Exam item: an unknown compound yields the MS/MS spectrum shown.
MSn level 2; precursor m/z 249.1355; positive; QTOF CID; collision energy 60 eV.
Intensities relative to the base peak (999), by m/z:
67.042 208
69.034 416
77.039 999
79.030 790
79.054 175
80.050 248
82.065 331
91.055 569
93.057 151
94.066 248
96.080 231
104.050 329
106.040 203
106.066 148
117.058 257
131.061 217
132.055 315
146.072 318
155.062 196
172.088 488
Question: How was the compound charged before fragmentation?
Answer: [M+H]+
Question: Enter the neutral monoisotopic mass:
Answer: 248.1273
Question: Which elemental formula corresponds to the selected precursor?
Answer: C12H17N4O2+
Question: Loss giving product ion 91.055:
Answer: C5H10N4O2
Question: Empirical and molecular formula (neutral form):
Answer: C12H16N4O2
Question: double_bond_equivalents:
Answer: 7
Question: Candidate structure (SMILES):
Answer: NC(=O)c1ccc(N2CCCC3OCCC32)nn1
